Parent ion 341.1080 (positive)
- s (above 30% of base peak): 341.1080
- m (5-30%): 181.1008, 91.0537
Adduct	[M+Na]+
Formula	C14H17F3N2O3
Smiles	COCC(=O)N1CCC(COc2cccc(C(F)(F)F)n2)C1
Instrument	Orbitrap ID-X
Collision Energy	NCE 30%
